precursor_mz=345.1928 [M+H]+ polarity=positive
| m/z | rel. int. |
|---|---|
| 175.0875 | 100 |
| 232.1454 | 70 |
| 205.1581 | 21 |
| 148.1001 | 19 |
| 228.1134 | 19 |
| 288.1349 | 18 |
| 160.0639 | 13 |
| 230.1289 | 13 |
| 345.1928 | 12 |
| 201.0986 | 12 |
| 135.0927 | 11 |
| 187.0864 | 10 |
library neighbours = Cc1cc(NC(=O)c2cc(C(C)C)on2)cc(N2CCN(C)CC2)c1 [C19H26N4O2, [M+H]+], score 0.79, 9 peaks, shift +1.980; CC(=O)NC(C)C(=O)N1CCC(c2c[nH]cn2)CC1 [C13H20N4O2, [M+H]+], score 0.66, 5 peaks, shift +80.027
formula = C18H24N4O3
precursor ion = C18H25N4O3+
fragments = 288.1349 C15H18N3O3+; 232.1454 C13H18N3O+; 228.1134 C13H14N3O+; 175.0875 C10H11N2O+; 148.1001 C9H12N2+
smiles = COCc1cc(C(=O)Nc2cc(C)cc(N3CCN(C)CC3)c2)no1
instrument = Bruker timsTOF Pro 2
collision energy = 40 eV
ccs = 191.7
